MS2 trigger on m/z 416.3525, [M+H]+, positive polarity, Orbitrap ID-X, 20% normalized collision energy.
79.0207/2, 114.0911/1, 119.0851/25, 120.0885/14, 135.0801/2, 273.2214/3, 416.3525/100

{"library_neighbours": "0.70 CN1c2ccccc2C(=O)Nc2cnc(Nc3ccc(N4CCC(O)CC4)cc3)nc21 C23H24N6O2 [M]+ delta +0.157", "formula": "C27H45NO2", "class": "Steroids and steroid derivatives / Steroidal alkaloids", "smiles": "C12CC3C4CCC5CC(O)CCC5(C)C4CCC3(C)C1C(C)C1(CCC(C)CN1)O2", "name": "Tomatidine"}
